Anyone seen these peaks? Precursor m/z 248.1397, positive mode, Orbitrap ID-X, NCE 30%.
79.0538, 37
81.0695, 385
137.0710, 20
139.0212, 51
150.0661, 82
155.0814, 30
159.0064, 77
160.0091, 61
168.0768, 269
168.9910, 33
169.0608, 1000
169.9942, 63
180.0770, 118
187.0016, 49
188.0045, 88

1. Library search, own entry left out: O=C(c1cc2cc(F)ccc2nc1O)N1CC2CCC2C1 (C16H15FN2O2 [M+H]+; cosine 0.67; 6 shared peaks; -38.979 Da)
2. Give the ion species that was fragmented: [M+H-H2O]+
3. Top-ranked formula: C13H19N3O3
4. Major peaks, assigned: 180.0770 C8H10N3O2+, 168.0768 C7H10N3O2+, 81.0695 C6H9+
5. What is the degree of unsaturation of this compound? 6
6. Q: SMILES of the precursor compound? C1CCC(O)C1CNC(=O)c1c(C)c(C)n[nH]c1=O
